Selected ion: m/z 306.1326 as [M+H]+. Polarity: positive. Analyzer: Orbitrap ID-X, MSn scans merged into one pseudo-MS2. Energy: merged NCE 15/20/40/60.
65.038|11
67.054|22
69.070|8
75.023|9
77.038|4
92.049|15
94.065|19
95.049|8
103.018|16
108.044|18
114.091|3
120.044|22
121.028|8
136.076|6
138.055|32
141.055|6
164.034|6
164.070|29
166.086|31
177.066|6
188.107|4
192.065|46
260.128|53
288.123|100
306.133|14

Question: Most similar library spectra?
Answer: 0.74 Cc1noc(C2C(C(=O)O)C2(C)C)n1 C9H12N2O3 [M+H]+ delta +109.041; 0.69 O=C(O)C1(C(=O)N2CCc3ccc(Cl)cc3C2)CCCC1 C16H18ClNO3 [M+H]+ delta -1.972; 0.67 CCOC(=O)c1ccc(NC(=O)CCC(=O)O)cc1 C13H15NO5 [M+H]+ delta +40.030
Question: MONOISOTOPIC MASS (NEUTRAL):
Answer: 305.1263
Question: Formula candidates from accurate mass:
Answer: C16H19NO5 (-3.3 ppm), C12H15F4N5 (-3.4 ppm), C14H18F3NO3 (+4.7 ppm), C7H21F2N7S2 (-4.8 ppm); 14 CHNOPSFCl formulas within 5 ppm
Question: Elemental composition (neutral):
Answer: C16H19NO5
Question: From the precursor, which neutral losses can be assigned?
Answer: H2O (water) to 288.123; CH2O2 (formic acid (or H2O + CO)) to 260.128
Question: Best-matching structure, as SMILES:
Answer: CCOC(=O)c1ccc(NC(=O)C2CCC(C(=O)O)C2)cc1
